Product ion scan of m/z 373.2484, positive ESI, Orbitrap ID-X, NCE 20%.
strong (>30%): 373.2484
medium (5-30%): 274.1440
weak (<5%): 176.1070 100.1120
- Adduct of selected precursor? [M+H]+
- Formula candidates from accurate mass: C20H34F2N2S (+0.1 ppm), C22H32N2O3 (-0.5 ppm), C15H32N8OS (-2.3 ppm), C15H29FN8O2 (+3.7 ppm); 16 CHNOPSFCl formulas within 5 ppm
- Assigned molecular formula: C22H32N2O3
- Which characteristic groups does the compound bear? amide, tertiary amine, benzene ring, piperidine
- Give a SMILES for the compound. CC1CCN(C2CCC(NC(=O)CC3COc4ccccc4O3)CC2)CC1
